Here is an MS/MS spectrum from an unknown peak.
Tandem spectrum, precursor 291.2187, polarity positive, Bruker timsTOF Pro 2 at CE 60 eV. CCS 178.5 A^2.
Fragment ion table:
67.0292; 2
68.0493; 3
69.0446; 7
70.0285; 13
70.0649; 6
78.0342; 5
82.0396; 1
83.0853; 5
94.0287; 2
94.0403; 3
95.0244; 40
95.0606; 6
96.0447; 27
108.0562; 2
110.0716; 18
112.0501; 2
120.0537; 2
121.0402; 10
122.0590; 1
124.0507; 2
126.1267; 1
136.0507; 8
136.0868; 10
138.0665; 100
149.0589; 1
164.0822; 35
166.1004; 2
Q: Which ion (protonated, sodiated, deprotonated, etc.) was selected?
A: [M+H]+
Q: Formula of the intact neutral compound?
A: C16H26N4O
Q: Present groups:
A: tertiary amine, aniline nitrogen, piperazine, pyrimidine
Q: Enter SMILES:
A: CCOc1ccnc(N2CCN(CC3CCCC3)CC2)n1
